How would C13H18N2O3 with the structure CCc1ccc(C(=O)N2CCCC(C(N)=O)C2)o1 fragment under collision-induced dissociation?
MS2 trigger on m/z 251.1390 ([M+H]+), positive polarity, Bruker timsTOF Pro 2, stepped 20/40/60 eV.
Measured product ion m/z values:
67.0546 3 (C5H7+)
84.0808 5 (C5H10N+)
94.0655 5 (C6H8N+)
108.0210 4 (C6H4O2+)
112.0761 3 (C6H10NO+)
123.0446 100 (C7H7O2+)
127.0869 8 (C6H11N2O+)
138.0552 6 (C7H8NO2+)
155.0819 16 (C7H11N2O2+)
206.1178 5 (C12H16NO2+)
234.1127 31 (C13H16NO3+)
251.1394 8 (C13H19N2O3+)
CCS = 155.6
